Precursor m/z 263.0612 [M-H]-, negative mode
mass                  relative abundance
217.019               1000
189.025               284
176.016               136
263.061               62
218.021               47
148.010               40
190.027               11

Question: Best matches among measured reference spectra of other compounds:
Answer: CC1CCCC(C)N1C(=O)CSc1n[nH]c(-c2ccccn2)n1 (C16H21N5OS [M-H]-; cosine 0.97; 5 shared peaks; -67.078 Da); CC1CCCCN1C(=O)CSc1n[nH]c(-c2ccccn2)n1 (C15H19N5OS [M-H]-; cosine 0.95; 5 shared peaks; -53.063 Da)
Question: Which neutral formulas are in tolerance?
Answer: C11H12N4O2S (+1.4 ppm), C6H13ClN8S (+4.7 ppm), C5H15Cl2FN6O (+6.2 ppm); 30 CHNOPSFCl formulas within 10 ppm
Question: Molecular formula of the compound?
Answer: C11H12N4O2S
Question: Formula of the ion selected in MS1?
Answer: C11H11N4O2S-
Question: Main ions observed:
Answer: 217.019 C9H5N4OS-, 189.025 C8H5N4S-
Question: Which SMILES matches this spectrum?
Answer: CCOC(=O)CSc1n[nH]c(-c2cccnc2)n1
Question: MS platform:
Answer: Bruker timsTOF Pro 2
Question: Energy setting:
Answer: 20 eV
Question: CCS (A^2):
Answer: 159.2
